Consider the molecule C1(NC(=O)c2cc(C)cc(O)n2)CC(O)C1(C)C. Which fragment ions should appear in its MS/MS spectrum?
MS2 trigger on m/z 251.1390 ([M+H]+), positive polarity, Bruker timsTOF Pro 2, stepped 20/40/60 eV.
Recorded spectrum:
strong (>30%): 251.1395 153.0663 136.0399 108.0448 81.0701
medium (5-30%): 233.1279 215.1182 163.0498 135.0558 80.0504 79.0544
weak (<5%): 216.1016 117.0454 77.0388
